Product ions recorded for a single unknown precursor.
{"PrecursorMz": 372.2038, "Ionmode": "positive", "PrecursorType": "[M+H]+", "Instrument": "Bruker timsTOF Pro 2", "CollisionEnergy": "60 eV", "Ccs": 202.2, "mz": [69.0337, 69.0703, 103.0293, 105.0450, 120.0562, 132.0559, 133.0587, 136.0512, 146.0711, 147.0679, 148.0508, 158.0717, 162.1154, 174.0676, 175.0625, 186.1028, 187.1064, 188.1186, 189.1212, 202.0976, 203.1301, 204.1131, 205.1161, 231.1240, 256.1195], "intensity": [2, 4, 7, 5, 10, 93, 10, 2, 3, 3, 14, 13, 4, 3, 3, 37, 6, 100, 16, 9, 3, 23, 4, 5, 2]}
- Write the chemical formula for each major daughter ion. 158.0717 C9H8N3+, 148.0508 C7H6N3O+, 132.0559 C7H6N3+
- The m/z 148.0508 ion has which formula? C7H6N3O+
- Proposed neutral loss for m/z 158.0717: C10H18N2O3
- Neutral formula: C19H25N5O3
- Calculate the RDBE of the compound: 10
- Connectivity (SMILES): CC(O)C(NC(=O)C1CC1)c1nc(-c2ccnc(N3CCCCC3)c2)no1
